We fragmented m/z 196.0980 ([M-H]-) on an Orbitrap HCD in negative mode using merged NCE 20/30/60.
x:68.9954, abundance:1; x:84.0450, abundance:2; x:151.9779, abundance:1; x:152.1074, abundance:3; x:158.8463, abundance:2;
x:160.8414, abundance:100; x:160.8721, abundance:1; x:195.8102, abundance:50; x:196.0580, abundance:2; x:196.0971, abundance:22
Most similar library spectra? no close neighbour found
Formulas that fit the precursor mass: C10H15NO3 (+0.4 ppm), C8H17F2NS (+1.5 ppm), C5H16ClN5O (+4.8 ppm)
Top-ranked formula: C10H15NO3
Fragment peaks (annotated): 152.1074 C9H14NO-
Neutral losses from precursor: CO2 (carbon dioxide) to 152.1074
What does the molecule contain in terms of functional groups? carboxylic acid; amide; piperidine
Which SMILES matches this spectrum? O=C(O)C1CCN(C(=O)C2CC2)CC1
